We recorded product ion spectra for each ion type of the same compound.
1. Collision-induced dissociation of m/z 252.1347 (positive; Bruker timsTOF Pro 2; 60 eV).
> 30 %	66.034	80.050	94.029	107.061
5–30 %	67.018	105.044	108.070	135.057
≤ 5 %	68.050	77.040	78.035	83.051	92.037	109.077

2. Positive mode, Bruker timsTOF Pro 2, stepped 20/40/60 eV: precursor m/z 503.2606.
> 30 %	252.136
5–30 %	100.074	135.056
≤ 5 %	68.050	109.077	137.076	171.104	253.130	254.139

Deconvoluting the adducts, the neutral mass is 251.1274 from 252.1347 as [M+H]+, 251.1267 from 503.2606 as [2M+H]+.
{"formula": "C12H17N3O3", "fragments": "from the [2M+H]+ precursor, 252.136 C12H18N3O3+, 135.056 C7H7N2O+, 100.074 C5H10NO+, 68.050 C4H6N+", "name": "N-[(3-hydroxyoxolan-3-yl)methyl]-2,4-dimethylpyrimidine-5-carboxamide", "smiles": "Cc1ncc(C(=O)NCC2(O)CCOC2)c(C)n1"}
